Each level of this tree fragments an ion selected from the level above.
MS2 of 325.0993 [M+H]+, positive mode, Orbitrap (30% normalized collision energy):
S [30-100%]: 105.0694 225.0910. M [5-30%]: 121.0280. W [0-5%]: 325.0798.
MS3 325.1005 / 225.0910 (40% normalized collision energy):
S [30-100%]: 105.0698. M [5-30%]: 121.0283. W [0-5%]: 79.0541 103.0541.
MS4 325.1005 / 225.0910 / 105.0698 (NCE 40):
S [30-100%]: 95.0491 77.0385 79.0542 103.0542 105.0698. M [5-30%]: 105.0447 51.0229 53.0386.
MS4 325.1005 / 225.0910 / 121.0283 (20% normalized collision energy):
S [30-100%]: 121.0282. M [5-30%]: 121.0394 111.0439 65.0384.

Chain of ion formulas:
C18H17N2O2S+, minus C3H4N2S gives C15H13O2+, minus C7H4O2 gives C8H9+
C18H17N2O2S+, minus C3H4N2S gives C15H13O2+, minus C8H8 gives C7H5O2+
1. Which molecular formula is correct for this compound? C18H16N2O2S
2. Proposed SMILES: O=C(Nc1nccs1)c1ccc(OCCc2ccccc2)cc1
